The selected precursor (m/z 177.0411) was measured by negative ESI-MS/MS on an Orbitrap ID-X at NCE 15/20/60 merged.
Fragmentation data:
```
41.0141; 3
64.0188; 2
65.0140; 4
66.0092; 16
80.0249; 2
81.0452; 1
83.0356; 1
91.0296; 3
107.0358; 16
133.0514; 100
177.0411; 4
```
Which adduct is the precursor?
[M-H]-
Candidate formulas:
C7H14OS2 (-1.3 ppm), C6H10O6 (+3.6 ppm), C7H6N4O2 (-3.9 ppm)
What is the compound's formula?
C7H6N4O2
Major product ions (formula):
133.0514 C6H5N4-
Which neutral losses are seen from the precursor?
CO2 (carbon dioxide) to 133.0514
What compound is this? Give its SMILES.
Cc1nc2ncnn2cc1C(=O)O
